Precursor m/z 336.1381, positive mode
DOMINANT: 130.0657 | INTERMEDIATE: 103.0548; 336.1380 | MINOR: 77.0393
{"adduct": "[M+H]+", "candidate_formulas": "C16H21N3O3S (+1.4 ppm), C13H22FN3O4S (-2.0 ppm), C12H25F3NO2PS (+3.7 ppm), C9H24ClFN5O3P (+5.6 ppm), C17H22NO4P (+6.5 ppm); 57 CHNOPSFCl formulas within 10 ppm", "formula": "C16H21N3O3S", "precursor_ion": "C16H22N3O3S+", "fragments": "130.0657 C9H8N+, 77.0393 C6H5+", "smiles": "CCS(=O)(=O)N1CCN(C(=O)Cn2ccc3ccccc32)CC1", "instrument": "Bruker timsTOF Pro 2", "collision_energy": "stepped 20/40/60 eV", "ccs": "173.0"}
